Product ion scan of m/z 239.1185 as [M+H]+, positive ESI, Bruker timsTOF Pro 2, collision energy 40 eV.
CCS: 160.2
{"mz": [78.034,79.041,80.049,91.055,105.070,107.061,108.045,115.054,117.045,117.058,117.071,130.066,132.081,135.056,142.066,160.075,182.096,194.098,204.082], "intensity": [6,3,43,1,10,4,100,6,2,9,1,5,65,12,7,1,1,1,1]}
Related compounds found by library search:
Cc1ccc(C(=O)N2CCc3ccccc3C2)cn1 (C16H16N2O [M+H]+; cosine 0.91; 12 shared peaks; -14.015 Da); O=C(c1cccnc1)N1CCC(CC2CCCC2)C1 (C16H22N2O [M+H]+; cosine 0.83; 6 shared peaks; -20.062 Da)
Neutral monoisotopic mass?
238.1106
Which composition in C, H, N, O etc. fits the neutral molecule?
C15H14N2O
Formula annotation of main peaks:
135.056 C7H7N2O+; 132.081 C9H10N+; 108.045 C6H6NO+; 105.070 C8H9+; 80.049 C5H6N+
Precursor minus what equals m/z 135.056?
C8H8
DBE:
10
Identity:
2-(pyridine-3-carbonyl)-1,2,3,4-tetrahydroisoquinoline
Assigned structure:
c1cncc(C(=O)N2CCc3ccccc3C2)c1
